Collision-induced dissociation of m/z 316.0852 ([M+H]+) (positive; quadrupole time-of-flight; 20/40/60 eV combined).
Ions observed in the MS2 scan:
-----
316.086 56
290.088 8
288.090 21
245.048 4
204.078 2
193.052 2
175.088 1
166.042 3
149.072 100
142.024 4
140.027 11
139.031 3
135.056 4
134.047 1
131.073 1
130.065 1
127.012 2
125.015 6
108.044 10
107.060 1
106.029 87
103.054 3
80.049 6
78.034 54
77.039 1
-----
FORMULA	C16H14ClN3O2
SMILES	O=C(c1cccnc1)N1CCNC(=O)C1c1ccccc1Cl
NAME	3-(2-chlorophenyl)-4-(pyridine-3-carbonyl)piperazin-2-one
